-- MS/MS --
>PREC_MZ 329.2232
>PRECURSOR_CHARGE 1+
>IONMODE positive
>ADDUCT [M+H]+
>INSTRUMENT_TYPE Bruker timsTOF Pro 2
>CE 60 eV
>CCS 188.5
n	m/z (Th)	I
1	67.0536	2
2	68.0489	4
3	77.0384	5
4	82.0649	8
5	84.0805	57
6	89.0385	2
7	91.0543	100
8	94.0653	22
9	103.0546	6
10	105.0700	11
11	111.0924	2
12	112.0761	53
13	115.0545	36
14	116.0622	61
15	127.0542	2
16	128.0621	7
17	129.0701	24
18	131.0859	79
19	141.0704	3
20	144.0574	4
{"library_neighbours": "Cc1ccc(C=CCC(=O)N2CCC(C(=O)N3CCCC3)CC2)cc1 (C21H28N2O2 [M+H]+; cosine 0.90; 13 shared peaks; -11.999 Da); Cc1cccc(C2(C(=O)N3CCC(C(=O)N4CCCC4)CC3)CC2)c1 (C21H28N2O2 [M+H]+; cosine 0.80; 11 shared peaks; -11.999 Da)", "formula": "C20H28N2O2", "fragments": "131.0859 C10H11+; 116.0622 C9H8+; 112.0761 C6H10NO+; 91.0543 C7H7+; 84.0805 C5H10N+", "diagnostic_ions": "91.0543 = benzyl/tropylium, 84.0805 = tetrahydropyridinium (piperidine type)", "name": "1-[4-(4-methylphenyl)but-3-enoyl]-N-(propan-2-yl)piperidine-4-carboxamide", "smiles": "Cc1ccc(C=CCC(=O)N2CCC(C(=O)NC(C)C)CC2)cc1"}
